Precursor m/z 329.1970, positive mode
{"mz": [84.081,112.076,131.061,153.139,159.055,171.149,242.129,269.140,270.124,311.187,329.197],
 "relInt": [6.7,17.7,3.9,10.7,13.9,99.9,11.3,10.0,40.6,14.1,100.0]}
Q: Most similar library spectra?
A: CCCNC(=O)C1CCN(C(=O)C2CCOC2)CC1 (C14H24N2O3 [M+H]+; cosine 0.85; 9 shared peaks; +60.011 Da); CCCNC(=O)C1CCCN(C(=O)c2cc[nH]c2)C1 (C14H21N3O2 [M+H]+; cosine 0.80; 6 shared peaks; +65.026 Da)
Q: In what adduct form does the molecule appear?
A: [M+H]+
Q: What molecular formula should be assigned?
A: C18H24N4O2
Q: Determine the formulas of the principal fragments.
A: 311.187 C18H23N4O+; 270.124 C15H16N3O2+; 269.140 C15H17N4O+; 242.129 C14H16N3O+; 171.149 C9H19N2O+; 159.055 C9H7N2O+; 153.139 C9H17N2+; 112.076 C6H10NO+
Q: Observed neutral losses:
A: H2O (water) to 311.187
Q: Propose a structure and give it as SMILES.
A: CCCNC(=O)C1CCCN(C(=O)Cc2ccc3cn[nH]c3c2)C1
Q: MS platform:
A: Orbitrap ID-X
Q: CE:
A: NCE 20
